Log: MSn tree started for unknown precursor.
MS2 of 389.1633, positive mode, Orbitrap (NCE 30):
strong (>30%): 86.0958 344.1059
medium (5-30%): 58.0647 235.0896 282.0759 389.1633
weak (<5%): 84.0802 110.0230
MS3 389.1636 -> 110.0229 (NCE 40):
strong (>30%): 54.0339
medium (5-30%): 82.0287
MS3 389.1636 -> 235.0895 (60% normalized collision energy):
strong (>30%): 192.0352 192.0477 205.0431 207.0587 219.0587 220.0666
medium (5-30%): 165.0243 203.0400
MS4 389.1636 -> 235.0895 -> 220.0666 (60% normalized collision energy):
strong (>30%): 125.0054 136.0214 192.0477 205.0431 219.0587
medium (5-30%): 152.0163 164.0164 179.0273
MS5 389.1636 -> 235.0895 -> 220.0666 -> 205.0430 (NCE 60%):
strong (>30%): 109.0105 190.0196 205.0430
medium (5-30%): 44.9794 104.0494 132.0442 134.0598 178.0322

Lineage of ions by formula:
C19H25N4O3S+ -(C14H21N3OS)-> C5H4NO2+
C19H25N4O3S+ -(C7H10N2O2)-> C12H15N2OS+ -(CH3)-> C11H12N2OS+ -(CH3)-> C10H9N2OS+
Q: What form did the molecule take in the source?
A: [M+H]+
Q: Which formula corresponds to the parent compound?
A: C19H24N4O3S
Q: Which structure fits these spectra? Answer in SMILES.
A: COc1ccc(C)c2sc(N(CCCN(C)C)C(=O)c3cc(C)no3)nc12
